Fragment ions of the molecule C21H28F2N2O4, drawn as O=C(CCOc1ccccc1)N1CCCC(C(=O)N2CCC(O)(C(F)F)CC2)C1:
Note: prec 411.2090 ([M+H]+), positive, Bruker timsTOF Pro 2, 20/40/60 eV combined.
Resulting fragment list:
84.081 [31][C5H10N+] 107.050 [5] 112.076 [44][C6H10NO+] 114.072 [3][C6H9FN+] 134.078 [5][C6H10F2N+] 138.092 [5][C8H12NO+] 152.089 [19][C6H12F2NO+] 164.089 [4][C7H12F2NO+] 166.087 [10][C9H12NO2+] 178.068 [4][C7H10F2NO2+] 232.134 [6][C14H18NO2+] 260.129 [13][C15H18NO3+] 263.157 [22][C12H21F2N2O2+] 317.168 [15][C15H23F2N2O3+] 411.210 [100][C21H29F2N2O4+]
